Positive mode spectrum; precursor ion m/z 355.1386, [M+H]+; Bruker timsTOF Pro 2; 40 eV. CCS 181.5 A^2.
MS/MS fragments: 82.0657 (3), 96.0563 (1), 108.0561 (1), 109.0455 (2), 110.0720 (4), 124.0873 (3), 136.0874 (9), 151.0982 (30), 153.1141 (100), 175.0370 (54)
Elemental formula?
C16H17F3N4O2
Best-matching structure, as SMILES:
O=C(Cc1ccc(OC(F)(F)F)cc1)N1CCC(c2nnc[nH]2)CC1
